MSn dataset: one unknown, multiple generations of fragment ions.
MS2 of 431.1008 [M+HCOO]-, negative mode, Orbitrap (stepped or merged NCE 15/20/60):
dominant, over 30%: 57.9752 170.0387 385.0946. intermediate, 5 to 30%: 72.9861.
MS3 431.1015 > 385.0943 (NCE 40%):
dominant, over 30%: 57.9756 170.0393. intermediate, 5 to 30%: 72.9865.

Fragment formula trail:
C17H18F3N4O4S- -(CH2O2)-> C16H16F3N4O2S-
{"formula": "C16H17F3N4O2S", "smiles": "CC(NC(=O)Nc1nnc(C2CCCO2)s1)c1cccc(C(F)(F)F)c1"}
